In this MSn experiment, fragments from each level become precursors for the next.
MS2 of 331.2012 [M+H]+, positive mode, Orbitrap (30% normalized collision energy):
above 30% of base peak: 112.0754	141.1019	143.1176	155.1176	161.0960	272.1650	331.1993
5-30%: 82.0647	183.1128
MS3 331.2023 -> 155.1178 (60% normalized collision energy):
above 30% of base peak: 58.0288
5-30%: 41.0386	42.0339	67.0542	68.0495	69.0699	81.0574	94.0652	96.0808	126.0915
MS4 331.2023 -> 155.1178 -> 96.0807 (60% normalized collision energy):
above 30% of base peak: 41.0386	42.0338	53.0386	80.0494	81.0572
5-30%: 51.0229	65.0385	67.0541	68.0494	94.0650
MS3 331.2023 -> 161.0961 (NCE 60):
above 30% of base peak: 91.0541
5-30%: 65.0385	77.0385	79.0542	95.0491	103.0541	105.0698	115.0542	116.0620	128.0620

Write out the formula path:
C19H27N2O3+ -(C11H12O2)-> C8H15N2O+ -(C2H5NO)-> C6H10N+
C19H27N2O3+ -(C8H14N2O2)-> C11H13O+
- What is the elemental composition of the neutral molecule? C19H26N2O3
- Report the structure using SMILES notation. CNC(=O)C1CCN(C(=O)COc2ccc3c(c2)CCCC3)CC1
